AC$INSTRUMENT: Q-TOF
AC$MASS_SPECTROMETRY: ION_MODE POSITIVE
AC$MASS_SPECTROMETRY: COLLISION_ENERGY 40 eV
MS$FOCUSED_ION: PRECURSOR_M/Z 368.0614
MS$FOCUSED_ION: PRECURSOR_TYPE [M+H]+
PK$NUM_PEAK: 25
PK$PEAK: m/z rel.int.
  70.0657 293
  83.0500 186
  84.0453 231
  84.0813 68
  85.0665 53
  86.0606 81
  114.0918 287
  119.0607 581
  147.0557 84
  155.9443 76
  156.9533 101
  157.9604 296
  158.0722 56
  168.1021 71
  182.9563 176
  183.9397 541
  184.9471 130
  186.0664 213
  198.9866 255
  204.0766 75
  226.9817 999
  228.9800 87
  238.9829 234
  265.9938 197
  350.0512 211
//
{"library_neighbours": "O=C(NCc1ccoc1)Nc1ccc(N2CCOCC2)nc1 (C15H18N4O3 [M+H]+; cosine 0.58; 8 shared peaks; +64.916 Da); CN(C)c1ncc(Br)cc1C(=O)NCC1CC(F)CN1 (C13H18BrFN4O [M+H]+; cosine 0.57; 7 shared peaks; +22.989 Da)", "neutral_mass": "367.0532", "formula": "C15H18BrN3O3", "fragments": "226.9817 C8H8BrN2O+, 183.9397 C6H3BrNO+, 119.0607 C7H7N2+", "rdbe": "8", "smiles": "O=C(NC1CCN(C2CCOCC2)C1=O)c1ccncc1Br", "name": "3-bromo-N-[1-(oxan-4-yl)-2-oxopyrrolidin-3-yl]pyridine-4-carboxamide"}
